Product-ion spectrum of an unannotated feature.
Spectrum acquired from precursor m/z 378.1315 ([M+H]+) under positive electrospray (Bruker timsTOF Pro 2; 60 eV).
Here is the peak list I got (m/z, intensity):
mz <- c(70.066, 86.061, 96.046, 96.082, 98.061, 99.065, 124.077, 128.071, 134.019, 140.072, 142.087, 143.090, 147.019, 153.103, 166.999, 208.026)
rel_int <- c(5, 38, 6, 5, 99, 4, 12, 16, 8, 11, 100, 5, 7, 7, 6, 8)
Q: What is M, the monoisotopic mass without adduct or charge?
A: 377.1232
Q: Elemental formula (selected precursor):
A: C18H24N3O2S2+
Q: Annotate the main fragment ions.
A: 142.087 C7H12NO2+; 98.061 C5H8NO+; 86.061 C4H8NO+
Q: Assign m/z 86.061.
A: C4H8NO+
Q: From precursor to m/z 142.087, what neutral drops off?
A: C11H12N2S2
Q: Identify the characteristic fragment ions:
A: 70.066 = pyrrolinium (proline/pyrrolidine immonium)
Q: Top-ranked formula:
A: C18H23N3O2S2
Q: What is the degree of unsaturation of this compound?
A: 9
Q: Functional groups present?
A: lactam, alcohol, tertiary amine, thiophene, thiazole
Q: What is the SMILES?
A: Cc1nc(-c2cc3c(s2)CCN(CC(O)CN2CCCC2=O)C3)cs1
